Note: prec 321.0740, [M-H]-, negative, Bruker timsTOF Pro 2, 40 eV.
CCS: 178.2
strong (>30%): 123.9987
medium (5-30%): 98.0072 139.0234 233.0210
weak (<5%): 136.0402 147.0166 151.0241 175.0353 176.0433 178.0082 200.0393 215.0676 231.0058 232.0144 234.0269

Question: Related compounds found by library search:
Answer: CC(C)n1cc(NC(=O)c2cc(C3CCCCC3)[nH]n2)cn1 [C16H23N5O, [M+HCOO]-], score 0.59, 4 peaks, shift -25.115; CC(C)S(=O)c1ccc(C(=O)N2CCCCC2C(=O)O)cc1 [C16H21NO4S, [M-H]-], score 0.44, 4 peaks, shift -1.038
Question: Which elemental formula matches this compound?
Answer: C15H18N2O2S2
Question: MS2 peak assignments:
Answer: 139.0234 C7H7OS-, 123.9987 C6H4OS-, 98.0072 C4H4NS-
Question: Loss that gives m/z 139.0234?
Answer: C8H10N2OS
Question: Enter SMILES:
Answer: CSc1ccc(OC(C)C(=O)NCc2cnc(C)s2)cc1
